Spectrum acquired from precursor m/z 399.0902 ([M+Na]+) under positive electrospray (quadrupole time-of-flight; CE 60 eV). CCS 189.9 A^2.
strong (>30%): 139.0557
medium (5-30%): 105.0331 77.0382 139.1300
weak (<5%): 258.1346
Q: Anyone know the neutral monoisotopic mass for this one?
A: 376.1005
Q: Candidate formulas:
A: C17H17FN4O3S (+1.2 ppm), C19H18ClF5 (-2.0 ppm), C12H17F5N4O2S (+4.6 ppm), C13H26Cl2N2O4S (+5.2 ppm), C11H22FN2O9P (-9.9 ppm); 144 CHNOPSFCl formulas within 10 ppm
Q: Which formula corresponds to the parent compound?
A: C17H17FN4O3S
Q: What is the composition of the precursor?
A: C17H17FN4NaO3S+
Q: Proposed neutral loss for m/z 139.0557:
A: C9H9N4NaO2S
Q: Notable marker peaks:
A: 77.0382 = phenyl
Q: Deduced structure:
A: CCn1c(-c2ccccn2)nnc1S(=O)(=O)Cc1ccc(OC)c(F)c1
Q: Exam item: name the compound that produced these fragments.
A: 2-{4-ethyl-5-[(3-fluoro-4-methoxyphenyl)methanesulfonyl]-4H-1,2,4-triazol-3-yl}pyridine
